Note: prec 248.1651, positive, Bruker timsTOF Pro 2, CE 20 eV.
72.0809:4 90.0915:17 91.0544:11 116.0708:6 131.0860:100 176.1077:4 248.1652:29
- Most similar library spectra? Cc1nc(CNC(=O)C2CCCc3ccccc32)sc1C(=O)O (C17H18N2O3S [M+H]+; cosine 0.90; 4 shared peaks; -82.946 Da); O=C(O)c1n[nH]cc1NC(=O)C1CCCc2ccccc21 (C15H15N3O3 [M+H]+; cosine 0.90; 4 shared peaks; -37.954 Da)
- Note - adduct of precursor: [M+H]+
- Possible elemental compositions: C12H22FNO3 (-2.2 ppm), C15H21NO2 (+2.4 ppm), C10H22ClN5 (+5.9 ppm), C8H18FN7O (+8.6 ppm); 5 CHNOPSFCl formulas within 10 ppm
- Molecular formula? C15H21NO2
- Annotated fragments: 131.0860 C10H11+, 91.0544 C7H7+, 90.0915 C4H12NO+
- how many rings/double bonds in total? 6
- Structure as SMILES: CCC(CO)NC(=O)C(c1ccccc1)C1CC1
- Name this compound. 2-cyclopropyl-N-(1-hydroxybutan-2-yl)-2-phenylacetamide
